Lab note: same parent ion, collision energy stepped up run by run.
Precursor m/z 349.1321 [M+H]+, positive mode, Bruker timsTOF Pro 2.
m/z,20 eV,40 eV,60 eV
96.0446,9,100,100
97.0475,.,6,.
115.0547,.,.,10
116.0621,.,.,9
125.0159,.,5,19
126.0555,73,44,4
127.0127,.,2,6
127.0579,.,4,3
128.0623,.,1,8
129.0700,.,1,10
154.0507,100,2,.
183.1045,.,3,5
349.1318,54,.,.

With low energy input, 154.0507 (C7H8NO3+) is the prominent product ion; with high energy input, 96.0446 (C5H6NO+) is.
1. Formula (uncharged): C18H21ClN2O3
2. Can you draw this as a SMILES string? Cc1cc(COCC(=O)N2CCCCC2c2cccc(Cl)c2)no1
